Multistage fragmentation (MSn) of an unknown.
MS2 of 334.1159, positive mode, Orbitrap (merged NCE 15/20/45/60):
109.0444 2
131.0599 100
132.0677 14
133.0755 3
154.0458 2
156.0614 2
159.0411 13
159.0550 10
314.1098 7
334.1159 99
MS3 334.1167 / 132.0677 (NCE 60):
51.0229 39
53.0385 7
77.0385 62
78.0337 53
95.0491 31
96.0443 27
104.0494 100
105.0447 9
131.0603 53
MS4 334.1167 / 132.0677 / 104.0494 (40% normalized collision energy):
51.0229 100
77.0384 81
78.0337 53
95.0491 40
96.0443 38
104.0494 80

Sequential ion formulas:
C17H15F3N3O+, minus C9H7F3NO gives C8H8N2+, minus CH2N gives C7H6N+
Adduct: [M+H]+
Formula: C17H14F3N3O
Smiles: O=C(Cc1c[nH]c2ncccc12)NCc1ccc(C(F)(F)F)cc1
Name: 2-{1H-PYRROLO[2,3-B]PYRIDIN-3-YL}-N-{[4-(TRIFLUOROMETHYL)PHENYL]METHYL}ACETAMIDE
